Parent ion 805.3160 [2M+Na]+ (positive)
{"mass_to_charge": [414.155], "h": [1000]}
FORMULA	C21H21N5O3
PRECURSOR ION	C42H42N10NaO6+
INSTRUMENT	Bruker timsTOF Pro 2
COLLISION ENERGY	20 eV
CCS	266.1
